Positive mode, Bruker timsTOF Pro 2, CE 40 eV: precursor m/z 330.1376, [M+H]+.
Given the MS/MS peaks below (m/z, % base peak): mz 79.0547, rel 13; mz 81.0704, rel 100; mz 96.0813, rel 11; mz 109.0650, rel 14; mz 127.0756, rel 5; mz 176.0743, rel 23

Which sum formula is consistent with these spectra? C15H23NO5S
What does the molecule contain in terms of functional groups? carboxylic acid, amide, sulfone
Any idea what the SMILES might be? C=CCN(C(=O)C1CCC(C(=O)O)CC1)C1CCS(=O)(=O)C1
